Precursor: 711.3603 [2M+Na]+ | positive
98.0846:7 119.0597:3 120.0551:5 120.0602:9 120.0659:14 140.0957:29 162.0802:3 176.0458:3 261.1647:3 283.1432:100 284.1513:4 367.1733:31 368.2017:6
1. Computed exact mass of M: 344.1848
2. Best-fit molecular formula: C18H24N4O3
3. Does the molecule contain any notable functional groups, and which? amide, tertiary amine, benzene ring, piperazine
4. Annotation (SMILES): CN1CCN(C(=O)COc2c(C)cccc2C)CC1c1nc(C)no1
5. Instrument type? Bruker timsTOF Pro 2
6. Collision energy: 60 eV
7. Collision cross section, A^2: 267.5
